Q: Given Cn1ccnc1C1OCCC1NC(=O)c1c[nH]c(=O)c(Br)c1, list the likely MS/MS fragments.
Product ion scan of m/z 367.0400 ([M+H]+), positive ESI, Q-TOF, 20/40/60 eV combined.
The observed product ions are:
mz 367.0410 i 100.0 label C14H16BrN4O3+; mz 349.0305 i 11.5 label C14H14BrN4O2+; mz 199.9352 i 39.4 label C6H3BrNO2+; mz 171.9399 i 11.2 label C5H3BrNO+; mz 168.1141 i 10.7 label C8H14N3O+; mz 151.0873 i 11.4 label C8H11N2O+; mz 150.1037 i 29.6 label C8H12N3+; mz 116.9341 i 10.6
Ion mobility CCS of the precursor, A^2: 179.1
